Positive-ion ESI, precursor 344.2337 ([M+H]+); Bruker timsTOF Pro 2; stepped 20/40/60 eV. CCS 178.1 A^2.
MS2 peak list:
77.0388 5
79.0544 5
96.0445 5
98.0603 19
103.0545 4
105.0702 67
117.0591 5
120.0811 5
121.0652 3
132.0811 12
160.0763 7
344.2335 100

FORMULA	C20H29N3O2
SMILES	CC1CCN(Cc2cccc(CNC(=O)CN3CCCC3=O)c2)CC1
